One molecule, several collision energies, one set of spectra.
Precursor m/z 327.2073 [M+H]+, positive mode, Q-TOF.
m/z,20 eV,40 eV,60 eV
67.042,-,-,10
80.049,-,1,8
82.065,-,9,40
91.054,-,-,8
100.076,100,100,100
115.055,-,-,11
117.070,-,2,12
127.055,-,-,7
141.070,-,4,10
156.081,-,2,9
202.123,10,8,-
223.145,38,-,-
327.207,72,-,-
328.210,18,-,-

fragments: 223.145 C12H19N2O2+; 117.070 C9H9+; 115.055 C9H7+; 100.076 C5H10NO+; 82.065 C5H8N+; 67.042 C4H5N+
formula: C20H26N2O2
smiles: O=C(NCC1=CCCC1)N1CCCC2OC(c3ccccc3)CC21
name: rac-(2R,3aR,7aR)-N-[(cyclopent-1-en-1-yl)methyl]-2-phenyl-octahydrofuro[3,2-b]pyridine-4-carboxamide
